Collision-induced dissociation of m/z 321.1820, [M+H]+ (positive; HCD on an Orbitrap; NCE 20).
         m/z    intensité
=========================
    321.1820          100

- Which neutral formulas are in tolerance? C18H20N6 (-0.7 ppm), C15H29O5P (-1.7 ppm), C15H29FN2S2 (-2.8 ppm), C17H24N2O4 (+3.5 ppm), C15H26F2N2OS (+4.2 ppm); 12 CHNOPSFCl formulas within 5 ppm
- Formula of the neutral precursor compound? C18H20N6
- State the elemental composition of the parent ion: C18H21N6+
